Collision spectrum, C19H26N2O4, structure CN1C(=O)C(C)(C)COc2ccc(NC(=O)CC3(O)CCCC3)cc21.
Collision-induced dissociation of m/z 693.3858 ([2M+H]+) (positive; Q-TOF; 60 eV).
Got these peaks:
[81.0708, 0.05]
[109.0655, 0.04]
[151.0873, 0.04]
[177.0668, 0.08]
[219.1136, 0.05]
[221.1291, 1.00]
[247.1082, 0.25]
[259.1449, 0.85]
[329.1861, 0.10]
CCS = 263.0
